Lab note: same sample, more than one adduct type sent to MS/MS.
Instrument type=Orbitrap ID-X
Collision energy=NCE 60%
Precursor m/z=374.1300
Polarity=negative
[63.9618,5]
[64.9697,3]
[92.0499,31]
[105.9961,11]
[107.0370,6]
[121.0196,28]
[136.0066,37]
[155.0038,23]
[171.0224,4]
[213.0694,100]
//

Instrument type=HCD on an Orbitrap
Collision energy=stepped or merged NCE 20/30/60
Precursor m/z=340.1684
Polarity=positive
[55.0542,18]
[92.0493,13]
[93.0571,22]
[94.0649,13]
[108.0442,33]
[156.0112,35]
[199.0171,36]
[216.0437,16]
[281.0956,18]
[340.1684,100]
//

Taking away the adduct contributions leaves 339.1606 from 374.1300 as [M+Cl]-, 339.1611 from 340.1684 as [M+H]+.
Formula	C16H25N3O3S
Fragments	from the [M+Cl]- precursor, 121.0196 C3H7NO2S-, 105.9961 C2H4NO2S-, 92.0499 C6H6N-, 64.9697 HO2S-, 63.9618 O2S-
Smiles	CC(C)NS(=O)(=O)c1ccc(NC(=O)NC2CCCCC2)cc1
